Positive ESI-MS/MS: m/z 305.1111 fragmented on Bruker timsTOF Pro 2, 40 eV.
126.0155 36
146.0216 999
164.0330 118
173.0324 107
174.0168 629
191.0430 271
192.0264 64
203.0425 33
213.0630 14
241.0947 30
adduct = [M+H]+
formula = C13H15F3N2O3
precursor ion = C13H16F3N2O3+
groups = carboxylic acid, amide, pyridine, trifluoromethyl
smiles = CCC(C)C(NC(=O)c1ccc(C(F)(F)F)cn1)C(=O)O
